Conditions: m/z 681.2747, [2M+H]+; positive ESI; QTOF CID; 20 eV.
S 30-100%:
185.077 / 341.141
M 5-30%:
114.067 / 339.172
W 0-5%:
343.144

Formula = C18H17FN4O2
Name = 1-[(3-fluorophenyl)(phenyl)methyl]-3-[(5-methyl-1,2,4-oxadiazol-3-yl)methyl]urea
Smiles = Cc1nc(CNC(=O)NC(c2ccccc2)c2cccc(F)c2)no1
